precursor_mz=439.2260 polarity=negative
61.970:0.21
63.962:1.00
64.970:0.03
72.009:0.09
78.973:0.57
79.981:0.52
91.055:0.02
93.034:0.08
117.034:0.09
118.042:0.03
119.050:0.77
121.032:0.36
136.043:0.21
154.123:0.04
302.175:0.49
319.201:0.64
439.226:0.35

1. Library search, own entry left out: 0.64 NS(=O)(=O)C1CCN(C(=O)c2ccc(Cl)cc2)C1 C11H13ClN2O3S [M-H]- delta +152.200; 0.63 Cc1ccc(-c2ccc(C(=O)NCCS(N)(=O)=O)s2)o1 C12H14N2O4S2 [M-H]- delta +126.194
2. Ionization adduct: [M-H]-
3. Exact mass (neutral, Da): 440.2345
4. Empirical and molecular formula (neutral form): C22H36N2O5S
5. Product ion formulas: 319.201 C18H27N2O3-, 119.050 C8H7O-, 63.962 O2S-
6. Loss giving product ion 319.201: C4H8O2S
7. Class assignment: Amino acids, peptides, and analogues
8. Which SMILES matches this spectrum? CCCCS(=O)(=O)NC(Cc1ccc(OCCCCC2CCNCC2)cc1)C(=O)O
9. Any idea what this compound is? tirofiban
10. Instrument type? Orbitrap ID-X, MSn scans merged into one pseudo-MS2
11. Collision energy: stepped or merged NCE 20/40/45/60
